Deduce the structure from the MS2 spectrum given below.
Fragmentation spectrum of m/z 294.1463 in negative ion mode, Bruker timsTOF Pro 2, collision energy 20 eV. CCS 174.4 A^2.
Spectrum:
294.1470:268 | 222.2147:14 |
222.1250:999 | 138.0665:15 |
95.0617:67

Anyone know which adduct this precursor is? [M-H]-. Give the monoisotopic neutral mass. 295.1532. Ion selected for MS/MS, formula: C14H20N3O4-. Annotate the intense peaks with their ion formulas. 222.1250 C11H16N3O2-, 95.0617 C5H7N2-. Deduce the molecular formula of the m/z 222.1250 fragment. C11H16N3O2-. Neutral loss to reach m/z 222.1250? C3H4O2. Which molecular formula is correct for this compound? C14H21N3O4. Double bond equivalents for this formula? 6. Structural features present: carboxylic acid, amide, pyrazole. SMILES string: CCn1cc(C(=O)N(CCC(=O)O)CC2CCCO2)cn1.
